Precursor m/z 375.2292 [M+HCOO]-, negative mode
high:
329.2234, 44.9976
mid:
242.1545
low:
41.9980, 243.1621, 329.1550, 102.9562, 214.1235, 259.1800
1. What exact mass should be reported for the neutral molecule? 330.2307
2. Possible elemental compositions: C20H30N2O2 (+0.8 ppm), C10H28F2N8O2 (+2.0 ppm), C18H35O3P (-4.2 ppm), C19H35ClO2 (-4.7 ppm), C15H30F4N2O (+4.8 ppm); 8 CHNOPSFCl formulas within 5 ppm
3. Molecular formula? C20H30N2O2
4. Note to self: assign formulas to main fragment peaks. 329.2234 C20H29N2O2-, 242.1545 C16H20NO-
5. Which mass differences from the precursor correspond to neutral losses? CH2O2 (formic acid from the adduct) to 329.2234
6. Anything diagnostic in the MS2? 41.9980 = cyanate
7. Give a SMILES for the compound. CC(C)NC(=O)C1(c2ccc(NC(=O)C(C)C)cc2)CCCCC1
8. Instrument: Orbitrap ID-X
9. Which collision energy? merged NCE 15/20/60
